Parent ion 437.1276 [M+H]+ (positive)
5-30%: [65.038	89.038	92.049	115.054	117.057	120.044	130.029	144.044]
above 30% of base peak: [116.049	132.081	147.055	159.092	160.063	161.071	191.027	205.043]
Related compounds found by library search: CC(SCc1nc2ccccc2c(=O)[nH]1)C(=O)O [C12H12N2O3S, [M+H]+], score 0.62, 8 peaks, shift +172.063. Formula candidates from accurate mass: C22H20N4O4S (-0.5 ppm), C13H23ClF6N2O5 (+0.8 ppm), C23H21F4O2P (-2.8 ppm), C16H31Cl2FN2O2S2 (+3.5 ppm); 133 CHNOPSFCl formulas within 5 ppm. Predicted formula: C22H20N4O4S. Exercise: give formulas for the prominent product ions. 205.043 C10H9N2OS+, 191.027 C9H7N2OS+, 159.092 C10H11N2+, 147.055 C8H7N2O+, 116.049 C8H6N+. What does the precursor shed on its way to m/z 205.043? C12H12N2O3. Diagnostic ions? 159.092 = tryptophan immonium. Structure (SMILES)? O=C(CCSc1nc(=O)c2ccccc2[nH]1)NC(Cc1c[nH]c2ccccc12)C(=O)O. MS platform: Orbitrap ID-X, MSn scans merged into one pseudo-MS2. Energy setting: stepped or merged NCE 20/30/40/60.
